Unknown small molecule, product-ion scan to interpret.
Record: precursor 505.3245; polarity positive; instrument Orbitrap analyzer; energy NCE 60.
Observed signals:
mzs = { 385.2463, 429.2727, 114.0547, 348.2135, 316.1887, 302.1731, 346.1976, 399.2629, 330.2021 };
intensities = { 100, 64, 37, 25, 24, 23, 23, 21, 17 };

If [M+H]+ is correct, the neutral compound is 505.3245 - 1.0073 = 504.3172 Da.
5 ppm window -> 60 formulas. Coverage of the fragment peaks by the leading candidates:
C24H40N8O4 -0.1 ppm, 100%
C24H48N4O3S2 +0.9 ppm, 94%
C23H44N4O8 +2.6 ppm, 86%
C22H45N6O5P -3.3 ppm, 93%
C24H40N8O4 was retained as the molecular formula: -0.1 ppm, RDBE 9, best fragment agreement.
Identify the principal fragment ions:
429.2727 C21H33N8O2+, loss of C3H8O2
385.2463 C19H29N8O+, loss of C5H12O3
348.2135 C16H26N7O2+, loss of C8H15NO2
346.1976 C16H24N7O2+, loss of C8H17NO2
330.2021 C16H24N7O+, loss of C8H17NO3
316.1887 C15H22N7O+, loss of C9H19NO3
302.1731 C14H20N7O+, loss of C10H21NO3
Which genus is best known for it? Prangos
The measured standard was dipyridamole (C24H40N8O4), SMILES OCCN(CCO)c1nc(N2CCCCC2)c2nc(N(CCO)CCO)nc(N3CCCCC3)c2n1.
